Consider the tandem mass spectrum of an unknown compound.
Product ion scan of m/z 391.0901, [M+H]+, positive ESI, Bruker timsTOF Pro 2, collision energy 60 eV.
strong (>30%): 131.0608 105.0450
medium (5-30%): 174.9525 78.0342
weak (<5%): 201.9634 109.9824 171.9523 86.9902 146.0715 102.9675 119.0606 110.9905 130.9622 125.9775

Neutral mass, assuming [M+H]+: 391.0901 - 1.0073 = 390.0828 Da.
Mass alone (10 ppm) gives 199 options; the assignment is C17H18N4O3S2, error +2.0 ppm, RDBE 11.
Given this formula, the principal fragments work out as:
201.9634 C6H4NO3S2+, loss of C11H15N3
174.9525 C5H3O3S2+, loss of C12H16N4
131.0608 C8H7N2+, loss of C9H12N2O3S2
Substructure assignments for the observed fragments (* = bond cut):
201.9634 *CNC(=O)c1sccc1S(*)(=O)=O
174.9525 *C(=O)c1sccc1S(*)(=O)=O
131.0608 *Cc1cn2ccccc2n1
Answer: N-({imidazo[1,2-a]pyridin-2-yl}methyl)-3-(pyrrolidine-1-sulfonyl)thiophene-2-carboxamide; C17H18N4O3S2; n12ccccc1nc(CNC(=O)c1sccc1S(=O)(=O)N1CCCC1)c2
